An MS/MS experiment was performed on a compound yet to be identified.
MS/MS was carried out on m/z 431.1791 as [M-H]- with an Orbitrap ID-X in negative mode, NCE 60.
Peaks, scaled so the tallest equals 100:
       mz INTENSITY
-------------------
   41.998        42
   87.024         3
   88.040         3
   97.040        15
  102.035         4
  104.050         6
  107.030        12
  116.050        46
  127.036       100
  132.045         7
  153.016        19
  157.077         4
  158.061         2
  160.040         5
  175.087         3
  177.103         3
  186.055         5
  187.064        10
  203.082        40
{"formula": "C23H26F2N2O4", "name": "dapt", "smiles": "CC(NC(=O)Cc1cc(F)cc(F)c1)C(=O)NC(C(=O)OC(C)(C)C)c1ccccc1"}
